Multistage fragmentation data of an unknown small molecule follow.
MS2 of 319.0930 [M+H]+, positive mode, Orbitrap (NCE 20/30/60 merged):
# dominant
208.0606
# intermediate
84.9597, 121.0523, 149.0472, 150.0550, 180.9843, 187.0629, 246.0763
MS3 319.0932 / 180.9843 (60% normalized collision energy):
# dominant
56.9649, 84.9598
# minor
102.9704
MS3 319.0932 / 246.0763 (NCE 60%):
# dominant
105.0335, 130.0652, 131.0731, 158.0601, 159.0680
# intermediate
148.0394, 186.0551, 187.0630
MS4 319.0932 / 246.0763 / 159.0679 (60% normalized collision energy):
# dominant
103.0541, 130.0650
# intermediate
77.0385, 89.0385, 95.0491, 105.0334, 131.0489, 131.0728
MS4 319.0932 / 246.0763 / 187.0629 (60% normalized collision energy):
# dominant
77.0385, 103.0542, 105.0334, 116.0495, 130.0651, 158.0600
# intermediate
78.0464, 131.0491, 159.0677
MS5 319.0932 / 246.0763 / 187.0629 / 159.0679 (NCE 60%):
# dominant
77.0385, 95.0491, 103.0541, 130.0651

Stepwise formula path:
C15H15N2O6+, minus C2H3NO2 gives C13H12NO4+, minus C3H3O3 gives C10H9NO+
C15H15N2O6+, minus C2H3NO2 gives C13H12NO4+, minus C2H3O2 gives C11H9NO2+, minus CO gives C10H9NO+
- What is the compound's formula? C15H14N2O6
- Resolved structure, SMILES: O=C(O)COc1cccc2c1CN(C1CCC(=O)NC1=O)C2=O
